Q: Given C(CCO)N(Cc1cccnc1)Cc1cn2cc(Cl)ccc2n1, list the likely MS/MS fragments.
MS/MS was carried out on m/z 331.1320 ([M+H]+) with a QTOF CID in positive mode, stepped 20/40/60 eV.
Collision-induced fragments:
331.1324;38 <C17H20ClN4O+>
258.0803;4
238.0751;7 <C11H13ClN3O+>
208.0643;3 <C10H11ClN3+>
165.0222;100 <C8H6ClN2+>
139.0064;42
111.9953;9
94.0652;2 <C6H8N+>
92.0497;3 <C6H6N+>
